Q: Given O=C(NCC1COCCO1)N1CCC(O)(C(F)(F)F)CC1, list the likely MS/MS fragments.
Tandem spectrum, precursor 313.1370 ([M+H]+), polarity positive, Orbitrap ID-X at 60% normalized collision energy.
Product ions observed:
m/z 43.018 76 | 56.013 620 | 57.034 143 | 61.045 92 | 74.024 301 | 77.020 413 | 85.045 296 | 103.035 97 | 105.051 265 | 115.035 999 | 125.021 200 | 132.062 380 | 135.042 442 | 152.068 343 | 153.052 95 | 196.058 482
